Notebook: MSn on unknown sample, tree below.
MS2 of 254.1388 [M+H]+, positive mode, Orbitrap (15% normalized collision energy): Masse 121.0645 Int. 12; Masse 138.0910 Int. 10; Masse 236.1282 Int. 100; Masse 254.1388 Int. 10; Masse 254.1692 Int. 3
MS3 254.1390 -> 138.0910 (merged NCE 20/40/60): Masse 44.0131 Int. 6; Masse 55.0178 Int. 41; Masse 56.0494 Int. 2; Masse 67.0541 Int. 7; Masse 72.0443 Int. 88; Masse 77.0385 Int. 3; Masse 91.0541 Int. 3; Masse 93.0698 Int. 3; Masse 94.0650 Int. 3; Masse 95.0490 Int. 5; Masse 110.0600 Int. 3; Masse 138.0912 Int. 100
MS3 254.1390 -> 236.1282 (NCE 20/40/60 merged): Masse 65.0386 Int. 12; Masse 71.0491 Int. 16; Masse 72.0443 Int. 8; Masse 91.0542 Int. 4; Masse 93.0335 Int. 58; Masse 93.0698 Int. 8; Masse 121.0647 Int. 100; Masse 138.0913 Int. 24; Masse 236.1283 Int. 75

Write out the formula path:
C13H20NO4+ -(C5H8O3)-> C8H12NO+
C13H20NO4+ -(H2O)-> C13H18NO3+
{"formula": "C13H19NO4", "smiles": "O=C(NC1C2CCC(C2)C1C(=O)O)C1CCCO1"}
